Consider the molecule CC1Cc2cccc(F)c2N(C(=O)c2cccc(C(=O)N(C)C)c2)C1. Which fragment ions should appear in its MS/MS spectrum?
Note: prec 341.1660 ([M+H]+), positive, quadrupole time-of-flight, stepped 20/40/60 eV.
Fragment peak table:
Ion m/z = 341.167,176.071,148.077,296.110,133.031,120.082,103.019,150.036
abundance = 100,51,14,10,10,6,5,3
